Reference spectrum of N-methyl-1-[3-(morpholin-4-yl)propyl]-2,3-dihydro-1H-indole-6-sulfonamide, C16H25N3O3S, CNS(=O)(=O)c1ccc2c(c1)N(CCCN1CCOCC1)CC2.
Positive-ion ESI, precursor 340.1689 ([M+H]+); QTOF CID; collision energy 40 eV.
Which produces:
over 30%: 225.071 [C10H13N2O2S+]. 5 to 30%: 100.077 [C5H10NO+] / 128.108 [C7H14NO+] / 158.097 [C11H12N+] / 159.105 [C11H13N+]. up to 5%: 130.067 [C9H8N+] / 131.074 [C9H9N+] / 132.082 [C9H10N+].
